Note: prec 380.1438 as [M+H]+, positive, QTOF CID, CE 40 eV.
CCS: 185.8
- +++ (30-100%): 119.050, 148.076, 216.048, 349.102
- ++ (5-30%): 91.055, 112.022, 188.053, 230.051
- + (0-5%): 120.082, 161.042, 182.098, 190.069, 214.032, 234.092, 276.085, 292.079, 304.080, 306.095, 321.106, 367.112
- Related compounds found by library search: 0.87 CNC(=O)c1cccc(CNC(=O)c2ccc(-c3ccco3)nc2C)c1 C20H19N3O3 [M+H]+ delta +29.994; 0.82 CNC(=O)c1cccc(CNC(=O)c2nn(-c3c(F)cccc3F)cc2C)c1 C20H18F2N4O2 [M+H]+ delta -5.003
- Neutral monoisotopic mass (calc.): 379.1354
- So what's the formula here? C21H21N3O2S
- Label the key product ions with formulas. 349.102 C20H17N2O2S+, 230.051 C12H10N2OS+, 216.048 C12H10NOS+, 188.053 C11H10NS+, 148.076 C9H10NO+, 119.050 C8H7O+, 112.022 C5H6NS+, 91.055 C7H7+
- SMILES: CNC(=O)c1cccc(CNC(=O)c2sc(Cc3ccccc3)nc2C)c1
